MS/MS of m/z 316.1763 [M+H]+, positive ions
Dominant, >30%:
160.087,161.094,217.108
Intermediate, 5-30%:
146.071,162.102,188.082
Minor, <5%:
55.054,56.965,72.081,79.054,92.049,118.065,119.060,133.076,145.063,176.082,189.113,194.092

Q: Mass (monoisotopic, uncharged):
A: 315.1695
Q: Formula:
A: C16H21N5O2
Q: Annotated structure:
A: Cc1cc(C(=O)N2CC(=O)NCC2(C)C)c2c(C)nn(C)c2n1
Q: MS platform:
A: Orbitrap ID-X
Q: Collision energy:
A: NCE 60%
